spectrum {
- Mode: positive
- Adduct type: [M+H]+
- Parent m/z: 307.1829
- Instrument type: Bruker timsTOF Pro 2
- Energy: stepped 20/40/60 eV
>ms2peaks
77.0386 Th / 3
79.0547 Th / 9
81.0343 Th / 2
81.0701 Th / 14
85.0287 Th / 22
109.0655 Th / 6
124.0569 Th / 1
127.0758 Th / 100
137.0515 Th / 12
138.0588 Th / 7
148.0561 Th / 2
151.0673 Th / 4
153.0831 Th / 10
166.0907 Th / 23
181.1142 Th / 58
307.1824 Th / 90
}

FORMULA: C17H23FN2O2
SMILES: O1CCCC1CCC(=O)N1CCCN(C)c2ccc(F)cc21
